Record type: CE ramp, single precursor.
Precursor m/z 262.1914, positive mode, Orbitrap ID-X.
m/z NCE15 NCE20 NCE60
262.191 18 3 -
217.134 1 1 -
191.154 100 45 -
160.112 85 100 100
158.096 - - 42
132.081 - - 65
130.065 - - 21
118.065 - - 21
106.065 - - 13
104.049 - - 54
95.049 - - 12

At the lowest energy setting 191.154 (C12H19N2+) is the base peak; at the highest, 160.112 (C11H14N+) is.
adduct	[M+H]+
fragments	191.154 C12H19N2+; 160.112 C11H14N+; 158.096 C11H12N+; 132.081 C9H10N+; 130.065 C9H8N+; 118.065 C8H8N+; 106.065 C7H8N+; 104.049 C7H6N+
formula	C15H23N3O
smiles	CCNC(=O)N(C)C1CCCN(c2ccccc2)C1
